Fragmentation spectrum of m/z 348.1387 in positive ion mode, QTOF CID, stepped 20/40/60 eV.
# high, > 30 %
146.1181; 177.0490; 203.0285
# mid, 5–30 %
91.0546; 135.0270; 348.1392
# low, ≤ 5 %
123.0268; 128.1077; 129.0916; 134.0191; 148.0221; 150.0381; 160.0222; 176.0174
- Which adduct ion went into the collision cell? [M+H]+
- From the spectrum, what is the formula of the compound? C17H21N3O3S
- SMILES: O=C(NCC1(CO)CCOCC1)Nc1nc(-c2ccccc2)cs1
